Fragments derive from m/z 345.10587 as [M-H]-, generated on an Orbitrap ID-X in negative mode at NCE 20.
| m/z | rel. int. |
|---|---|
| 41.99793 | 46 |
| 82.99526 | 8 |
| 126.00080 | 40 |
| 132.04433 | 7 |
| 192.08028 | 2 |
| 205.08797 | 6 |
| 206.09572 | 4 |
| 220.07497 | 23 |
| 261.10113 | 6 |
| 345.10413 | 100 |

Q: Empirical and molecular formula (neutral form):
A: C21H18N2OS
Q: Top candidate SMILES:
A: O=C(NCC(c1ccccc1)c1c[nH]c2ccccc12)c1cccs1
